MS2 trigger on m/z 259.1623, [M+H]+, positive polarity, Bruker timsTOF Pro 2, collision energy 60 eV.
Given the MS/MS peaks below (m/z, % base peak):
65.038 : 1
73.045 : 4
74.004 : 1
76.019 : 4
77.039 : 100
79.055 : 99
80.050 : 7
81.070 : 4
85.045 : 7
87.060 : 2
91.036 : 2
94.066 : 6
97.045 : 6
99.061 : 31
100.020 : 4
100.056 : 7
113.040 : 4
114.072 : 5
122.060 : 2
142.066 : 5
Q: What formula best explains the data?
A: C13H20F2N2O
Q: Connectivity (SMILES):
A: NC1CC(C(=O)N2CCCC(F)(F)CC2)C2CC12
